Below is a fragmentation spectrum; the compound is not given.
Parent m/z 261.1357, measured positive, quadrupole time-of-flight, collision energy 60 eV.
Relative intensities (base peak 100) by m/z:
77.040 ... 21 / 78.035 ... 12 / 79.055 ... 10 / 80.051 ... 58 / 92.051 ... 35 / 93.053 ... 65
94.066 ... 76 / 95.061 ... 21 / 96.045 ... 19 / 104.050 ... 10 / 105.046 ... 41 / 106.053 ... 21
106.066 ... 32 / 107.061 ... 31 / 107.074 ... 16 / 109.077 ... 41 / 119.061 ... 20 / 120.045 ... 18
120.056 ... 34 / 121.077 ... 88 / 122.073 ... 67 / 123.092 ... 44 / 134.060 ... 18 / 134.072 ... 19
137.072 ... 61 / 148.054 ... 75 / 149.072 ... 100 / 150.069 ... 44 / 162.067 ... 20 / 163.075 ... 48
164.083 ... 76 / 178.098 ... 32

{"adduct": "[M+H]+", "neutral_mass": "260.1273", "fragments": "164.083 C8H10N3O+; 150.069 C7H8N3O+; 149.072 C8H9N2O+; 137.072 C7H9N2O+; 123.092 C7H11N2+; 122.073 C6H8N3+; 121.077 C7H9N2+; 80.051 C5H6N+", "formula": "C13H16N4O2", "smiles": "Cc1cc(CN2CCc3nn(C)c(=O)cc3C2)on1", "name": "2-methyl-6-[(3-methyl-1,2-oxazol-5-yl)methyl]-2H,3H,5H,6H,7H,8H-pyrido[4,3-c]pyridazin-3-one"}
